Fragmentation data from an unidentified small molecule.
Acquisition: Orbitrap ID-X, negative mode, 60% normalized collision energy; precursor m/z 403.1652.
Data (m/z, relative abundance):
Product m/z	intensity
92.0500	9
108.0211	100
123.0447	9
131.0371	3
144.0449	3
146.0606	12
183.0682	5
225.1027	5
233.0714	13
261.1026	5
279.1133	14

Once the [M-H]- adduct is accounted for, M = 403.1652 + 1.0073 = 404.1725 Da.
Candidates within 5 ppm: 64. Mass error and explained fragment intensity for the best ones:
C18H25N6O3P -0.2 ppm, 100%
C17H21FN8O3 +1.0 ppm, 100%
C24H24N2O4 -2.8 ppm, 100%
Candidate C24H24N2O4 preferred (-2.8 ppm, RDBE 14); candidates such as C18H25N6O3P achieve the same coverage only with more heteroatom kinds.
Peak-by-peak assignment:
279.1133 C17H15N2O2-, loss of C7H8O2
261.1026 C17H13N2O-, loss of C7H10O3
233.0714 C15H9N2O-, loss of C9H14O3
225.1027 C14H13N2O-, loss of C10H10O3
146.0606 C9H8NO-, loss of C15H15NO3
131.0371 C8H5NO-, loss of C16H18NO3
123.0447 C7H7O2-, loss of C17H16N2O2
108.0211 C6H4O2-, loss of C18H19N2O2
92.0500 C6H6N-, loss of C18H17NO4
Possible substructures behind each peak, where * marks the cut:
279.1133 *C(C)C(=O)Nc1ccccc1C(=O)NCc1ccccc1
225.1027 *Nc1ccccc1C(=O)NCc1ccccc1
146.0606 *c1ccccc1NC(=O)C(*)C
131.0371 *CNC(=O)c1ccccc1*
The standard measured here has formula C24H24N2O4 and structure c1ccc(CNC(=O)c2ccccc2NC(=O)C(C)Oc2ccc(OC)cc2)cc1.
